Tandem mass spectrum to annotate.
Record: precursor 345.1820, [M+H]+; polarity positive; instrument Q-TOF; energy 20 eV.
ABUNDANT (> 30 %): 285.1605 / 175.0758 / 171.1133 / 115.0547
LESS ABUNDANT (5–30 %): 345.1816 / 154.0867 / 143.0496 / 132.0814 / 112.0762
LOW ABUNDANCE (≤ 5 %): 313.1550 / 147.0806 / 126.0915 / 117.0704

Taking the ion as [M+H]+, the neutral mass is 345.1820 - 1.0073 = 344.1747 Da.
Filtering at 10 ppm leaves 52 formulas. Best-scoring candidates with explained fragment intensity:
C12H24N8O2S +1.3 ppm, 96%
C19H24N2O4 +3.2 ppm, 100%
C13H25N6O3P +6.2 ppm, 96%
Chosen: C19H24N2O4. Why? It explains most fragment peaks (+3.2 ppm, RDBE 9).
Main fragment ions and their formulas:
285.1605 C17H21N2O2+, loss of C2H4O2
175.0758 C11H11O2+, loss of C8H14N2O2
171.1133 C8H15N2O2+, loss of C11H10O2
154.0867 C8H12NO2+, loss of C11H13NO2
115.0547 C9H7+, loss of C10H18N2O4
Rough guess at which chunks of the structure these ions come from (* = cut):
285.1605 *C1(NC(=O)C2CCN(C(C)=O)CC2)CCc2ccccc21
175.0758 *C1(C(=O)OC)CCc2ccccc21
171.1133 *NC(=O)C1CCN(C(C)=O)CC1
154.0867 *C(=O)C1CCN(C(C)=O)CC1
Everything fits methyl 1-(1-acetylpiperidine-4-amido)-2,3-dihydro-1H-indene-1-carboxylate, C19H24N2O4, SMILES C1CN(C(C)=O)CCC1C(=O)NC1(C(=O)OC)CCc2ccccc21.
